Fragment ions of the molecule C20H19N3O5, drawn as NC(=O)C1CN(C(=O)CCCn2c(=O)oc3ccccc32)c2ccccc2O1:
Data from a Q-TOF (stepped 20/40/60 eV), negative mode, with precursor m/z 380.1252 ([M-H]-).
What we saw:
118.0311 4 [C7H4NO-], 134.0254 100 [C7H4NO2-], 134.0607 22 [C8H8NO-],
176.0709 3 [C10H10NO2-], 177.0668 13 [C9H9N2O2-], 202.0507 30 [C11H8NO3-],
380.1259 31 [C20H18N3O5-]
